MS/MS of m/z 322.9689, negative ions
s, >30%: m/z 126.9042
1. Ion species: [M-H]-
2. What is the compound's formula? C12H9IN2O
3. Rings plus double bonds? 9
4. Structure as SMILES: O=C(Nc1cccnc1)c1cccc(I)c1
5. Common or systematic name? 3-iodo-N-(pyridin-3-yl)benzamide
6. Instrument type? Orbitrap ID-X
7. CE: NCE 60%
